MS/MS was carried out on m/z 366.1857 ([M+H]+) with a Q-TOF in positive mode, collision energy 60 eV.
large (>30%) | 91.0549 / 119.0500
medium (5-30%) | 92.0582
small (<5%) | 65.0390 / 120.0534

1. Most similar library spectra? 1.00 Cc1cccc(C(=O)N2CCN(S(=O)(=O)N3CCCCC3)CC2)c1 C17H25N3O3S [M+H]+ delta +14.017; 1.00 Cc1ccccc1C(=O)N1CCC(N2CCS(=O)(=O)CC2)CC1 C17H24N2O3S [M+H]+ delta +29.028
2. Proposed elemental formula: C18H27N3O3S
3. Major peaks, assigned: 119.0500 C8H7O+, 91.0549 C7H7+, 65.0390 C5H5+
4. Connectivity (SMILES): N1(S(=O)(=O)N2CCCCCC2)CCN(C(=O)c2cccc(C)c2)CC1
